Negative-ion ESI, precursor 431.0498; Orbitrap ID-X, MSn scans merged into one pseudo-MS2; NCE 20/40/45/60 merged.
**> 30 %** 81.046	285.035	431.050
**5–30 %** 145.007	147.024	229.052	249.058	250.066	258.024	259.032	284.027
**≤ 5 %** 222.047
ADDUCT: [M-H]-
NEUTRAL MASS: 432.0572
FORMULA: C18H14ClFN6O2S
GROUPS: aniline nitrogen; sulfonamide; benzene ring; pyrazole; aryl fluoride; aryl chloride
SMILES: O=S(=O)(Nc1nc2ccccc2nc1Nc1ccc(F)c(Cl)c1)c1cnn(C)c1
